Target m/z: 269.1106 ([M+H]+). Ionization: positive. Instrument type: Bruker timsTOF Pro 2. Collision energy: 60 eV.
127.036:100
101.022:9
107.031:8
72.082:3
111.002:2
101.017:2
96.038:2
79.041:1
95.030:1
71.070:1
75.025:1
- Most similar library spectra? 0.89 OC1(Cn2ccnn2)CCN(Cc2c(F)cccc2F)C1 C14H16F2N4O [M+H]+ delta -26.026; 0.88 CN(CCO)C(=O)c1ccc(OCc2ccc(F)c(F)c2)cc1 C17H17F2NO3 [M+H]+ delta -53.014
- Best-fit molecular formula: C13H14F2N2O2
- SMILES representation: C=CCN(C)C(=O)NC1COc2cc(F)cc(F)c21
